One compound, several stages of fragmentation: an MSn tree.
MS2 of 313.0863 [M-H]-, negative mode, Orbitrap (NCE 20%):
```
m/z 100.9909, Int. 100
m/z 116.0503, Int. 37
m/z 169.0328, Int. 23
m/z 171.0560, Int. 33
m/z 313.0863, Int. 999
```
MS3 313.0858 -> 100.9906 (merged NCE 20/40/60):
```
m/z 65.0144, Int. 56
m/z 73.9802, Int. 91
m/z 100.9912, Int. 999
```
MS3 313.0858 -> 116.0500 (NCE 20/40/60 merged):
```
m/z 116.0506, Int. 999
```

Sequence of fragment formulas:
C16H14ClN4O- -(C13H12N2O)-> C3H2ClN2-
C16H14ClN4O- -(C8H8ClN3O)-> C8H6N-
- From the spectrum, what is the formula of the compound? C16H15ClN4O
- Can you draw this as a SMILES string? O=C(c1cc2ccccc2[nH]1)N1CC(Cn2cc(Cl)cn2)C1
- Proper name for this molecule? 2-{3-[(4-chloro-1H-pyrazol-1-yl)methyl]azetidine-1-carbonyl}-1H-indole
